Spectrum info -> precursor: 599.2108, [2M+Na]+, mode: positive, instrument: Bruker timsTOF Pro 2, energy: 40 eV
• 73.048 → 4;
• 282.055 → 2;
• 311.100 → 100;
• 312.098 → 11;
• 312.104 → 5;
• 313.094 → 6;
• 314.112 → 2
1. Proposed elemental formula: C15H16N2O4
2. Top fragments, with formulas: 311.100 C15H16N2NaO4+
